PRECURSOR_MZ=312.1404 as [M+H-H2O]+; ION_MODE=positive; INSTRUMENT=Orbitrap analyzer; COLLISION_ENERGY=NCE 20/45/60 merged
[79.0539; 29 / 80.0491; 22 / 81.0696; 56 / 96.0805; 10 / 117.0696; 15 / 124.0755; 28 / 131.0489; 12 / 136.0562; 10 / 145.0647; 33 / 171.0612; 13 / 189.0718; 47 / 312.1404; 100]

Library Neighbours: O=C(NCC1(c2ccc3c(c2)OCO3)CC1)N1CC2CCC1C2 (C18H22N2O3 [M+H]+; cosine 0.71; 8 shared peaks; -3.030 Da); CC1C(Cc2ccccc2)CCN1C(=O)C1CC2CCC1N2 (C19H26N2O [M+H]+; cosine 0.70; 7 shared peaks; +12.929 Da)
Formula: C17H20BNO5
Fragments: 189.0718 C10H10BO3+, 171.0612 C10H8BO2+, 145.0647 C10H9O+, 124.0755 C7H10NO+, 117.0696 C9H9+, 81.0696 C6H9+, 80.0491 C5H6N+, 79.0539 C6H7+
Rdbe: 9
Smiles: O=C(NC(Cc1coc2ccccc12)B(O)O)C1CC2CCC1O2
